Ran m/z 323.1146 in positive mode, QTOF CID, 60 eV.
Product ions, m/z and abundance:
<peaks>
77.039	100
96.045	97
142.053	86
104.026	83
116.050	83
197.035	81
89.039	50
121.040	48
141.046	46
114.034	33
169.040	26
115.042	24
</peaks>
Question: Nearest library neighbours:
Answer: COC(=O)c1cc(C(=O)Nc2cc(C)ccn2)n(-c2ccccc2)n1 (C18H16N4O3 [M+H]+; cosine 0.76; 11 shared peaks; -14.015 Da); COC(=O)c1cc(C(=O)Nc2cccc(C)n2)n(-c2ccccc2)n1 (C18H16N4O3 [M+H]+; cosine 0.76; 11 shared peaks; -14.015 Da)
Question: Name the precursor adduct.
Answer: [M+H]+
Question: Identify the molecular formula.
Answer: C17H14N4O3
Question: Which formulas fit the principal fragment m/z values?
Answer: 197.035 C11H5N2O2+, 142.053 C9H6N2+, 77.039 C6H5+
Question: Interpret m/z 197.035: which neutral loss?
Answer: C6H10N2O
Question: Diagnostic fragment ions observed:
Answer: 77.039 = phenyl
Question: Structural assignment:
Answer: COC(=O)c1cc(C(=O)Nc2ccncc2)n(-c2ccccc2)n1
